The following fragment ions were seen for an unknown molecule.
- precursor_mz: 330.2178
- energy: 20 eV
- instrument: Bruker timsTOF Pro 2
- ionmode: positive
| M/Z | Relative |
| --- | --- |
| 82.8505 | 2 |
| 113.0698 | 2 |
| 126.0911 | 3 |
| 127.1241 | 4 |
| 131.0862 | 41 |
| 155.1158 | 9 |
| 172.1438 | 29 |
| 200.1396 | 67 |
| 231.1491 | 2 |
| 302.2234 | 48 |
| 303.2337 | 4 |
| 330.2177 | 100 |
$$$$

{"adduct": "[M+H]+", "formula": "C19H27N3O2", "smiles": "CN1CCN(CC(=O)NC2CCCc3ccccc32)C(C)(C)C1=O"}
